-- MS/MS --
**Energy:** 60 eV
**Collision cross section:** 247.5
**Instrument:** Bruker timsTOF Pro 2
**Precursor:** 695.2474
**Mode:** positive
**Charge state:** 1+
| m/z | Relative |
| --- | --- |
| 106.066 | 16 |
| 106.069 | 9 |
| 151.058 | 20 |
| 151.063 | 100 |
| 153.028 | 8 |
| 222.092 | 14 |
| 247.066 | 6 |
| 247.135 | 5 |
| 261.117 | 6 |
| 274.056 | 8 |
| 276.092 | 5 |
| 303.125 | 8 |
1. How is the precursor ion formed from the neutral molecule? [2M+H]+
2. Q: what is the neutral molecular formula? C18H21NO4S
3. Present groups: carboxylic acid, aniline nitrogen, sulfonamide, benzene ring
4. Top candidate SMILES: CC(C)(C)c1ccccc1S(=O)(=O)Nc1cccc(CC(=O)O)c1
